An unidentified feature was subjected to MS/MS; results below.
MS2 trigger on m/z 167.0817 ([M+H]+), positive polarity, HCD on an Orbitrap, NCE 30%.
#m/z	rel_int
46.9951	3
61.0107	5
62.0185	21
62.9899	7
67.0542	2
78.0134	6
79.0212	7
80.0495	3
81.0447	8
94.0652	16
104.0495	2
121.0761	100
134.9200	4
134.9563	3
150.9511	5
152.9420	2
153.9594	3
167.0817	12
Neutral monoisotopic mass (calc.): 166.0742. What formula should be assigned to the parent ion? C8H11N2O2+. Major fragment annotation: 121.0761 C7H9N2+; 81.0447 C4H5N2+. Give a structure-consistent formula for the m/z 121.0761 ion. C7H9N2+. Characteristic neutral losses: CH2O2 (formic acid (or H2O + CO)) to 121.0761. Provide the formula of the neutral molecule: C8H10N2O2. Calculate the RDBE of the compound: 5. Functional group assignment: carboxylic acid, pyrazole. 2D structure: O=C(O)Cn1ccc(C2CC2)n1.
